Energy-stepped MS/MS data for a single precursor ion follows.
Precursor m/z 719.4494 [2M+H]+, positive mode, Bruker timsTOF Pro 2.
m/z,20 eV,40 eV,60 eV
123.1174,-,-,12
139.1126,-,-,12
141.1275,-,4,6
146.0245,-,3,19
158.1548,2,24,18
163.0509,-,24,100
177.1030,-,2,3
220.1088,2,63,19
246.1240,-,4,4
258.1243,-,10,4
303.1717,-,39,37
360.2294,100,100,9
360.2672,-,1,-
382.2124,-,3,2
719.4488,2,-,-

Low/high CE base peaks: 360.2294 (C20H30N3O3+) / 163.0509 (C8H7N2O2+).
FORMULA: C20H29N3O3
SMILES: CC(C)CC1CC(NC(=O)Nc2cccc(C(=O)NC3CC3)c2)CCO1
